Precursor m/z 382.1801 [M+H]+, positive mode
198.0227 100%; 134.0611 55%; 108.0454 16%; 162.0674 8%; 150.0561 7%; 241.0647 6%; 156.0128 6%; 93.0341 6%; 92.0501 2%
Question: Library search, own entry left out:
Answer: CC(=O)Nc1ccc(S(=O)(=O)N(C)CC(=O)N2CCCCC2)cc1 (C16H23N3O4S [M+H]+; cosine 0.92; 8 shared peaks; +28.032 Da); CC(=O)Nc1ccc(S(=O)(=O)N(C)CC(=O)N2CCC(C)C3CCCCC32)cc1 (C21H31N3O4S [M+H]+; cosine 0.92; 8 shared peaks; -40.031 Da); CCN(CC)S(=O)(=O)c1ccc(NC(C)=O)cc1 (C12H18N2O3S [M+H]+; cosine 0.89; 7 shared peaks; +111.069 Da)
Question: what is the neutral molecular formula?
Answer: C18H27N3O4S
Question: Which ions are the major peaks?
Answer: 198.0227 C8H8NO3S+, 134.0611 C8H8NO+, 108.0454 C6H6NO+
Question: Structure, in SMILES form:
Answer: CC(=O)Nc1ccc(S(=O)(=O)N(C)CC(=O)NC2CCCCCC2)cc1
Question: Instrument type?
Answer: Bruker timsTOF Pro 2
Question: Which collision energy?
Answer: 40 eV
Question: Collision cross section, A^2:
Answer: 200.5
